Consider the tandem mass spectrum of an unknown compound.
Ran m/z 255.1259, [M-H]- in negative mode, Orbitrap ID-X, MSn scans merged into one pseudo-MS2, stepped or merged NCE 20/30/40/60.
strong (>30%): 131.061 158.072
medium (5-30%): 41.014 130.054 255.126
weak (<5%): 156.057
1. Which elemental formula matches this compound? C14H16N4O
2. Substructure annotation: lactam; benzene ring; pyrimidine
3. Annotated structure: Cc1ccc2ncnc(NC3CC(=O)N(C)C3)c2c1
